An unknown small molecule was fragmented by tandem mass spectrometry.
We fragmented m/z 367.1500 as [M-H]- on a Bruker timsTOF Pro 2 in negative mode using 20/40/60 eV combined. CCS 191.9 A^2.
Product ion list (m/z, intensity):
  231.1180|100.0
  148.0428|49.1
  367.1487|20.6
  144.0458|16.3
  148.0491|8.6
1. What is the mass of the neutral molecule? 368.1570
2. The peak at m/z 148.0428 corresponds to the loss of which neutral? C13H14FNO
3. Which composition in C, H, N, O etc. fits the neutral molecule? C18H25FN2O3S
4. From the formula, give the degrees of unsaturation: 7
5. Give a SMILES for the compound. O=C(Cc1ccc(F)cc1)N1CCCC(S(=O)(=O)NC2CCCC2)C1
